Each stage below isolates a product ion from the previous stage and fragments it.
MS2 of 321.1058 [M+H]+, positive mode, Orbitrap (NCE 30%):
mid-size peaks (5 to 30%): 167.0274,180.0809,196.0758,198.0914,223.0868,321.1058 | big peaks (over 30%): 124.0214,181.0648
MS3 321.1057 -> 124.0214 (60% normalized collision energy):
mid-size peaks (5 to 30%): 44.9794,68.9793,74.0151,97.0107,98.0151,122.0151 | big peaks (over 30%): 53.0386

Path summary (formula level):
C19H17N2OS+ -(C13H11NO)-> C6H6NS+
formula	C19H16N2OS
smiles	Cc1ccc(C=NNC(=O)c2ccc(-c3ccccc3)cc2)s1
